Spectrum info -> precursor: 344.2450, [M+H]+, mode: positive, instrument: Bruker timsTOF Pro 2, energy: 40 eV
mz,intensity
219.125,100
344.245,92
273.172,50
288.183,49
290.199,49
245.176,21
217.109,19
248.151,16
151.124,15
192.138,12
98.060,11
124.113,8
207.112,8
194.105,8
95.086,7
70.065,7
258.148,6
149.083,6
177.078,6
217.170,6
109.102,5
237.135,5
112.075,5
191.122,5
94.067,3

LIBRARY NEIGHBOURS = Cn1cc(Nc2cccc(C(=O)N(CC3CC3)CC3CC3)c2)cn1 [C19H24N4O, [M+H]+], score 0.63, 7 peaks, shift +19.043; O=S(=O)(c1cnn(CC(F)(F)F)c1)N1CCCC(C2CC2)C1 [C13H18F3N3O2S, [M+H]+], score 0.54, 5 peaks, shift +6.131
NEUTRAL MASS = 343.2372
FORMULA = C19H29N5O
NEUTRAL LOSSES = C4H9N (pyrrolidine) to 273.172
GROUPS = amide, pyrrolidine
SMILES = C=C(C)Cn1c(C(=O)N2CCCC2)nnc1N1CC2CCCCC2C1
